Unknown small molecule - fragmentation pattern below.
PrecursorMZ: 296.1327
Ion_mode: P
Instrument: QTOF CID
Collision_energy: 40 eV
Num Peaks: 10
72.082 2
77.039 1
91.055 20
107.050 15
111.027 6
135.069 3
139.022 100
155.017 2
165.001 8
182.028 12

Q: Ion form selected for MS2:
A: [M+H]+
Q: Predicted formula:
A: C15H21NO3S
Q: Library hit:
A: N-(but-3-en-2-yl)-2-[4-(propane-2-sulfonyl)phenyl]acetamide
Q: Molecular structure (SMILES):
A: C=CC(C)NC(=O)Cc1ccc(S(=O)(=O)C(C)C)cc1
